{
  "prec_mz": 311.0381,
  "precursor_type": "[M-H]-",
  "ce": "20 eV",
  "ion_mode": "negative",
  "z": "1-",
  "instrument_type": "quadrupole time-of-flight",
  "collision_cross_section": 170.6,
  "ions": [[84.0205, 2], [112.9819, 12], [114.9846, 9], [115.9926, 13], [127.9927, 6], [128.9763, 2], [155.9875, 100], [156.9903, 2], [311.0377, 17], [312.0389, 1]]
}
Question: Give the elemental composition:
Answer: C12H13ClN4O2S
Question: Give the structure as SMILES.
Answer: S(CC(=O)N(C)Cc1ccc(Cl)cc1)c1n[nH]c(=O)[nH]1
